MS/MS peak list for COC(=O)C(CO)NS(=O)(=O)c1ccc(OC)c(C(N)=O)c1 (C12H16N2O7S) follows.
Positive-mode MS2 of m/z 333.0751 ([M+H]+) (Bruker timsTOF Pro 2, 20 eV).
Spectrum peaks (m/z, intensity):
216.0329:999[C8H10NO4S+] 214.0172:805[C8H8NO4S+] 102.0554:548[C4H8NO2+] 215.0013:468 316.0490:442[C12H14NO7S+] 273.0544:436[C10H13N2O5S+] 150.0554:300[C8H8NO2+] 232.0280:287
